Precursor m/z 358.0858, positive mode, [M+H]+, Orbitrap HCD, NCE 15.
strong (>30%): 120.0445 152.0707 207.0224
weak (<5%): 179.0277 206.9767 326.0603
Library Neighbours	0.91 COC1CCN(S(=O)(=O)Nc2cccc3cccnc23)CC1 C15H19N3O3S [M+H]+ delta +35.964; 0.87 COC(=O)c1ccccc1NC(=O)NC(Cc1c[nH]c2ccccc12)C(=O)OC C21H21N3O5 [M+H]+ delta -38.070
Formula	C17H15N3O4S
Fragments	207.0224 C9H7N2O2S+, 179.0277 C8H7N2OS+, 152.0707 C8H10NO2+, 120.0445 C7H6NO+
Groups	ester; amide; methoxy; nitrile; thioether; benzene ring; pyridine
Smiles	COC(=O)c1ccccc1NC(=O)CSc1[nH]c(=O)cc(C)c1C#N
